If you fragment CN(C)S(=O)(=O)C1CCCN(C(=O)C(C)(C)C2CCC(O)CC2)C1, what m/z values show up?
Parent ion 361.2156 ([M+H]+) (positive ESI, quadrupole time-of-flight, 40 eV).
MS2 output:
strong (>30%): 81.071 [C6H9+] 84.082 [C5H10N+] 123.117 [C9H15+]
medium (5-30%): 67.055 [C5H7+] 193.101 [C7H17N2O2S+]
weak (<5%): 79.055 [C6H7+] 95.086 [C7H11+]
